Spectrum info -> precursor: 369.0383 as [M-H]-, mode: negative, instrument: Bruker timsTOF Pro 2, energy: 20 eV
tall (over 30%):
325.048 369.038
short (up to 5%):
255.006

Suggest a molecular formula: C12H13F3N2O6S
In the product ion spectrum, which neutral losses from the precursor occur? CO2 (carbon dioxide) to 325.048
Best-matching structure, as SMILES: O=C(O)C1CN(S(=O)(=O)c2ccc(OCC(F)(F)F)nc2)CCO1
Record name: 4-{[6-(2,2,2-trifluoroethoxy)pyridin-3-yl]sulfonyl}morpholine-2-carboxylic acid
